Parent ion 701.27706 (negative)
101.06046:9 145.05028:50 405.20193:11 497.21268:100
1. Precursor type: [M+HCOO]-
2. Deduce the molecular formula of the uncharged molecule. C30H44N2O14
3. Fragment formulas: 497.21268 C23H33N2O10-, 405.20193 C21H29N2O6-, 145.05028 C6H9O4-
4. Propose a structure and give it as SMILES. O=C(OCOC(=O)C1CCCN1C(=O)CCCCC(=O)N1CCCC1C(=O)OCOC(=O)OC1CCOCC1)OC1CCOCC1
5. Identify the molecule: amyloid P-IN-1
6. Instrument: Orbitrap ID-X
7. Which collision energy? NCE 15
